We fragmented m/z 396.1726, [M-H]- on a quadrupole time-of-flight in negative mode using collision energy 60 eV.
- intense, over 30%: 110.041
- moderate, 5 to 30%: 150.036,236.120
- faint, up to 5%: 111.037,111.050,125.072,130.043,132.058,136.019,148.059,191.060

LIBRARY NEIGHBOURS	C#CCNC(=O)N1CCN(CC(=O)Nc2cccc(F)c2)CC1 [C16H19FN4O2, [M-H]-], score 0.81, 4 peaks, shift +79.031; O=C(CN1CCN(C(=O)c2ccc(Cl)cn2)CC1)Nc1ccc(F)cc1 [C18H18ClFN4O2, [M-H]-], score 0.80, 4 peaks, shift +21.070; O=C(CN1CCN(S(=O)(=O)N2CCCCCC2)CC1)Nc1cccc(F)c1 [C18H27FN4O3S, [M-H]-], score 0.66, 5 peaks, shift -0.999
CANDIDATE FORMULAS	C22H24FN3O3 (-0.7 ppm), C12H25ClF5N7 (+4.7 ppm), C15H29FN3O6P (+5.2 ppm), C14H29ClFN7OS (-7.1 ppm), C13H27F4N3O6 (-9.4 ppm); 86 CHNOPSFCl formulas within 10 ppm
FORMULA	C22H24FN3O3
RDBE	12
GROUPS	amide, tertiary amine, benzene ring, piperazine, aryl fluoride
SMILES	C(C(=O)Nc1ccc(F)cc1)N1CCN(C(=O)Cc2ccc3c(c2)CCO3)CC1
